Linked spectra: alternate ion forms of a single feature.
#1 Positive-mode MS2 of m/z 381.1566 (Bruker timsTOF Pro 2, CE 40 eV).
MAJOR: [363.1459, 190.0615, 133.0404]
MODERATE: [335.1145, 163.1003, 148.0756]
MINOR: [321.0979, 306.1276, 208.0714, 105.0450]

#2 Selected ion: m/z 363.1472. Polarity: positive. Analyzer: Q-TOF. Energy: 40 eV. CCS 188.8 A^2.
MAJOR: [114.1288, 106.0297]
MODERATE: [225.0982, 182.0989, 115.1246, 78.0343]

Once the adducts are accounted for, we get 380.1493 from 381.1566 as [M+H]+; 380.1505 from 363.1472 as [M+H-H2O]+.
MolecularFormula: C20H20N4O4. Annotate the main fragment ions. from the [M+H]+ precursor, 363.1459 C20H19N4O3+; 335.1145 C18H15N4O3+; 321.0979 C17H13N4O3+; 190.0615 C9H8N3O2+; 148.0756 C9H10NO+. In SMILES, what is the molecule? CC1CCN(C(=O)c2ccc3c(=O)n(C)c(=O)n(C)c3n2)c2c(O)cccc21.
